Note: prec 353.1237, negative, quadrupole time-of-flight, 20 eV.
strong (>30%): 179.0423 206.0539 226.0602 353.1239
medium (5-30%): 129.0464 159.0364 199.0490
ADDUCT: [M-H]-
NEUTRAL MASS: 354.1304
CANDIDATE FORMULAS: C11H15FN10O3 (-0.8 ppm), C10H23Cl2F3N6 (-1.0 ppm), C16H17F3N4O2 (+1.7 ppm); 85 CHNOPSFCl formulas within 10 ppm
FORMULA: C16H17F3N4O2
FRAGMENTS: 226.0602 C10H7F3N3-; 206.0539 C10H6F2N3-
GROUPS: urea, benzene ring, pyrazole, trifluoromethyl
SMILES: C1CCC(CNC(=O)Nc2cnn(-c3ccccc3)c2C(F)(F)F)O1
NAME: 1-[(oxolan-2-yl)methyl]-3-[1-phenyl-5-(trifluoromethyl)-1H-pyrazol-4-yl]urea
